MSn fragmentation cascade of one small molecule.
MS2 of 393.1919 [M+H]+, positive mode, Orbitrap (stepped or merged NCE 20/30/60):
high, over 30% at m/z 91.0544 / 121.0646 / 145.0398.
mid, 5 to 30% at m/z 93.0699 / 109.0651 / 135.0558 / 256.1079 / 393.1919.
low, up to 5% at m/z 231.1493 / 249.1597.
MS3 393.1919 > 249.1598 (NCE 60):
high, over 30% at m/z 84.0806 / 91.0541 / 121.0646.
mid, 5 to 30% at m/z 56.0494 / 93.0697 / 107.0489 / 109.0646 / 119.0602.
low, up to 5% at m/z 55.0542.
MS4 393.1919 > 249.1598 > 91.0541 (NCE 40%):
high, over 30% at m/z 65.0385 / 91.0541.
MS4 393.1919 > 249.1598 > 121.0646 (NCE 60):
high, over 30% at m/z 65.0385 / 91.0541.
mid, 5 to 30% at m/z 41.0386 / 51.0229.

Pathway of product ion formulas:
C22H25N4O3+ -(C8H4N2O)-> C14H21N2O2+ -(C7H14N2O2)-> C7H7+
C22H25N4O3+ -(C8H4N2O)-> C14H21N2O2+ -(C6H12N2O)-> C8H9O+
formula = C22H24N4O3
smiles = COc1ccccc1CNC(=O)C1CCCN(C(=O)c2ccc3[nH]ncc3c2)C1
